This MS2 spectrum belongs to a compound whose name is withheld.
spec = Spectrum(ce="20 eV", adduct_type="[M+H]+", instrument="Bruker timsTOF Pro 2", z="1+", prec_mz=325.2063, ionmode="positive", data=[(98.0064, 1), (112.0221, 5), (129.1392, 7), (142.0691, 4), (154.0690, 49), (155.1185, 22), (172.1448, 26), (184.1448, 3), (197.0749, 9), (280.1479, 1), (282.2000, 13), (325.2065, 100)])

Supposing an [M+H]+ ion, M works out to 325.2063 - 1.0073 = 324.1990 Da.
Entry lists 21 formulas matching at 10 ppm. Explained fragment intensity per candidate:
C13H29FN4O2S -1.5 ppm, 44%
C16H28N4OS +2.0 ppm, 100%
C13H26F2N4O3 +5.3 ppm, 52%
C9H25FN10S +6.7 ppm, 48%
C13H24N8O2 -9.9 ppm, 42%
Best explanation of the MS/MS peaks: C16H28N4OS (+2.0 ppm, RDBE 5).
Assign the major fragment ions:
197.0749 C9H13N2OS+, loss of C7H16N2
184.1448 C9H18N3O+, loss of C7H11NS
172.1448 C8H18N3O+, loss of C8H11NS
155.1185 C8H15N2O+, loss of C8H14N2S
154.0690 C8H12NS+, loss of C8H17N3O
142.0691 C7H12NS+, loss of C9H17N3O
129.1392 C7H17N2+, loss of C9H12N2OS
112.0221 C5H6NS+, loss of C11H23N3O
Likely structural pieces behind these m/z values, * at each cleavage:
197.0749 *C(=O)NCc1cnc(CC(C)C)s1
184.1448 *CNC(=O)N1CCC(CN(C)C)C1
172.1448 *NC(=O)N1CCC(CN(C)C)C1
155.1185 *C(=O)N1CCC(CN(C)C)C1
In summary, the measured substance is CC(C)Cc1ncc(CNC(=O)N2CCC(CN(C)C)C2)s1, of composition C16H28N4OS.
